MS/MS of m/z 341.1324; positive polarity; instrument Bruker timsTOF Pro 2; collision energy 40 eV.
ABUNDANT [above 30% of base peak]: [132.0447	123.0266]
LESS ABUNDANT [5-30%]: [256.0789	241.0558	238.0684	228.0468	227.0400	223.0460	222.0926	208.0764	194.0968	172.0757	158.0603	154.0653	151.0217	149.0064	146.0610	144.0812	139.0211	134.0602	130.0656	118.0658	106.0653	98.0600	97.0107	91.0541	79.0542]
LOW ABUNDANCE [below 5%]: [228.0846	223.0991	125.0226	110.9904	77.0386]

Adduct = [M+H]+
Formula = C19H20N2O2S
Smiles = O=C(Nc1cccc(CN2CCCC2=O)c1)c1sccc1C1CC1
